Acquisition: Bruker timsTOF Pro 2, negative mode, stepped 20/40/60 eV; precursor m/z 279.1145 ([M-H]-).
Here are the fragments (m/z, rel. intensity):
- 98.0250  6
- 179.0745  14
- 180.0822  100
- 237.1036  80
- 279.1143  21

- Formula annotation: C17H16N2O2
- Write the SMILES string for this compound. CC(=O)NCC(=O)Nc1ccc2c(c1)Cc1ccccc1-2
